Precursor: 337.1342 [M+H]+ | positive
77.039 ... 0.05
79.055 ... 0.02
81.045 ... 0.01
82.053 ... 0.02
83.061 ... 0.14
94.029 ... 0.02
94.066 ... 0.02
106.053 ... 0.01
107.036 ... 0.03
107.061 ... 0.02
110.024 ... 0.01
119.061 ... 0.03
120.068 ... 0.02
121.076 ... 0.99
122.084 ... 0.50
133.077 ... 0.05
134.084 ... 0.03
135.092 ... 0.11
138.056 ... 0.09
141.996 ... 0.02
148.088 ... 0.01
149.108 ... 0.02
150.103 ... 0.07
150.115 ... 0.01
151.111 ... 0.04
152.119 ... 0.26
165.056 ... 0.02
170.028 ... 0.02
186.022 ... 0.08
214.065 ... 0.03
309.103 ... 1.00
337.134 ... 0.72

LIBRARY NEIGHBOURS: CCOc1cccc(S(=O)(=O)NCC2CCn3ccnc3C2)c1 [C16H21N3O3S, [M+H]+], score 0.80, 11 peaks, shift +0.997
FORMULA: C15H20N4O3S
NEUTRAL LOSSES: C2H4 (ethylene) to 309.103
SMILES: CCOc1ccc(S(=O)(=O)NCC2CCn3ccnc3C2)cn1
INSTRUMENT: Bruker timsTOF Pro 2
COLLISION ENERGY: 40 eV
